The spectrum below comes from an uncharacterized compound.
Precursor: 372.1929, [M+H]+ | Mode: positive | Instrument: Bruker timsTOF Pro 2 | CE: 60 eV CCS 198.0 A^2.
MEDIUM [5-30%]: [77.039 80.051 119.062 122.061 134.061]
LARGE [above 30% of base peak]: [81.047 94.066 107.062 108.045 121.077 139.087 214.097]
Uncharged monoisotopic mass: 371.1845. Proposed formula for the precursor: C20H26N3O4+. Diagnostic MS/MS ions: 77.039 = phenyl. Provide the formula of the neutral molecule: C20H25N3O4. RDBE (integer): 10. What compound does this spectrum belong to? (2S,3S)-N-[4-(oxetan-3-yloxy)phenyl]-2-[1-(propan-2-yl)-1H-pyrazol-4-yl]oxolane-3-carboxamide. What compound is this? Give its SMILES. c1(C2OCCC2C(=O)Nc2ccc(OC3COC3)cc2)cnn(C(C)C)c1.
